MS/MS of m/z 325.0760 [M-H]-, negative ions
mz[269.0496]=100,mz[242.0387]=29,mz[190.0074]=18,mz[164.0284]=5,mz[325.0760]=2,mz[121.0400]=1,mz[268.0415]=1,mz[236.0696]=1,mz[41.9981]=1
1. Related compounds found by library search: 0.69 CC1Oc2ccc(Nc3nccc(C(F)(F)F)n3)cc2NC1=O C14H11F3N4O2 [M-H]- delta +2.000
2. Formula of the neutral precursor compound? C16H14N4O2S
3. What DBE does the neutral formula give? 12
4. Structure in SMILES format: c12ccc(NC(=O)c3cccnc3)cc1sc(NC(=O)CC)n2
5. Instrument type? Orbitrap ID-X
6. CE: 45% (normalized)
